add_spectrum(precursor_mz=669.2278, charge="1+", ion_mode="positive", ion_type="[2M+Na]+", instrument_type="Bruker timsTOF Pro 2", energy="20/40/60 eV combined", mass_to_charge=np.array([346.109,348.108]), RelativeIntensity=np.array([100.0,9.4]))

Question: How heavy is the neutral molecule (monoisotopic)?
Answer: 323.1191
Question: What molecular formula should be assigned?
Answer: C16H21NO4S
Question: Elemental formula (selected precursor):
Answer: C32H42N2NaO8S2+
Question: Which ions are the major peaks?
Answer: 346.109 C16H21NNaO4S+
